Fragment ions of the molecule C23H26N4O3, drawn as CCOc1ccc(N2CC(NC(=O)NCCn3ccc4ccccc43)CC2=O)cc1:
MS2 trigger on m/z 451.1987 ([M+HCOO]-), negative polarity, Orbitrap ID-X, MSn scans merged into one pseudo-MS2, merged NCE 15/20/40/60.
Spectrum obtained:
strong (>30%): 44.9977 116.0505 [C8H6N-] 173.0482 [C10H7NO2-] 202.0873 [C12H12NO2-] 202.0984 [C11H12N3O-] 405.1925 [C23H25N4O3-]
medium (5-30%): 118.0299 [C7H4NO-] 144.0455 [C9H6NO-]
